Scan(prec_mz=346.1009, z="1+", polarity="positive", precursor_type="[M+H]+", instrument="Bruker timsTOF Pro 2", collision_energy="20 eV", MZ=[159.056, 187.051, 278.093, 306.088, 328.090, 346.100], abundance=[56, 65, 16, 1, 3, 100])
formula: C17H13F2N3O3
smiles: O=C(Cc1n[nH]c(=O)c2ccccc12)Nc1ccccc1OC(F)F
